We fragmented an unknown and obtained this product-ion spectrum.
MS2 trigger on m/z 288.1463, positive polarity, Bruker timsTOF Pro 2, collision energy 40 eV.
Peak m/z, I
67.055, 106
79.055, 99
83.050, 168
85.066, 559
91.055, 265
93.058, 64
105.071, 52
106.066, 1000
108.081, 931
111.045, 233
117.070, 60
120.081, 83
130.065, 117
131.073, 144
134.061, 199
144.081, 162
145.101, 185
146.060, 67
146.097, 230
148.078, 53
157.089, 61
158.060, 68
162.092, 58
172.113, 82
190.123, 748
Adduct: [M+H]+
Neutral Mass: 287.1382
Formula: C14H17N5O2
Groups: amide, benzene ring
Smiles: O=C(Nc1cccc(Cc2nn[nH]n2)c1)C1CCCCO1
Name: N-{3-[(2H-1,2,3,4-tetrazol-5-yl)methyl]phenyl}oxane-2-carboxamide
